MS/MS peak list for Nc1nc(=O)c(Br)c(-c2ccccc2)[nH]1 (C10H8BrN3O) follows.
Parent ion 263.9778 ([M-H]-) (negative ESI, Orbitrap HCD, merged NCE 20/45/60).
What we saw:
+++, over 30%: m/z 78.9184; 263.9769
++, 5 to 30%: m/z 41.0141; 141.0455; 220.9712
